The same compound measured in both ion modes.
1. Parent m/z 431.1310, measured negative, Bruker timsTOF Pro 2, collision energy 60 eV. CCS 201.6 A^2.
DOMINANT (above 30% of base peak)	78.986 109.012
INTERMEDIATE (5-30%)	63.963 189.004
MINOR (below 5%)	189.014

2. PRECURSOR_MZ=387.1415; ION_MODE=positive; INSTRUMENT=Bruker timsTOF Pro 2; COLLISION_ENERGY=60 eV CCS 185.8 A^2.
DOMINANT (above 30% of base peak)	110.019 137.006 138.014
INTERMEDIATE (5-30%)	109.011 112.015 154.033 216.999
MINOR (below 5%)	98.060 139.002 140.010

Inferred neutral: 386.1328 from 431.1310 as [M+HCOO]-, 386.1342 from 387.1415 as [M+H]+
Formula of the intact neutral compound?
C17H26N2O4S2
What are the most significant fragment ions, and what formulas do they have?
from the [M+HCOO]- precursor, 189.004 C7H9O2S2-; 109.012 C6H5S-; 78.986 CH3O2S-; 63.963 O2S-
2D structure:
Cc1sc(C(=O)NC2CCC(=O)NC2C(C)(C)C)cc1CS(C)(=O)=O
